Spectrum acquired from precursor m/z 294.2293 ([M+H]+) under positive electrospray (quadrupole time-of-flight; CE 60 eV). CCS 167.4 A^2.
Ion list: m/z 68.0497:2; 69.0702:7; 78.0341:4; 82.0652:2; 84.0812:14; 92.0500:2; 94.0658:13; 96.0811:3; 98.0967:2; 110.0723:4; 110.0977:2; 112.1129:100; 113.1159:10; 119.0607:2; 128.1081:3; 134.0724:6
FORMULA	C15H27N5O
SMILES	COC1CC(c2nc(C)n[nH]2)N(CCN2CCCCC2)C1
